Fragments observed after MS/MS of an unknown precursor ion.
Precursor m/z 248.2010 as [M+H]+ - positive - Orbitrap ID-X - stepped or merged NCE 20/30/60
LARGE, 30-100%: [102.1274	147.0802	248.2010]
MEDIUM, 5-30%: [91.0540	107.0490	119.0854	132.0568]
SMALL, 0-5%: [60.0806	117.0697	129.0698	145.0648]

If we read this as [M+H]+, the neutral should be 248.2010 - 1.0073 = 247.1937 Da.
Only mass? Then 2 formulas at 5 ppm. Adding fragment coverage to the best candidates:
C16H25NO +0.4 ppm, 98%
C13H26FNO2 -4.2 ppm, 16%
Best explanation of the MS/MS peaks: C16H25NO (+0.4 ppm, RDBE 5).
Reading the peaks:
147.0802 C10H11O+, loss of C6H15N
132.0568 C9H8O+, loss of C7H18N
119.0854 C9H11+, loss of C7H15NO
107.0490 C7H7O+, loss of C9H19N
102.1274 C6H16N+, loss of C10H10O
91.0540 C7H7+, loss of C9H19NO; benzyl/tropylium
Matched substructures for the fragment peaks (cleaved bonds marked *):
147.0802 *C1CCc2cccc(O)c2C1
132.0568 *CCc1cccc(O)c1C*
102.1274 *N(CCC)CCC
Predicted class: Benzenoids > Tetralins
Assigned: 8-OH-Dpat / C16H25NO / C(C)CN(CCC)C1CCc2cccc(O)c2C1
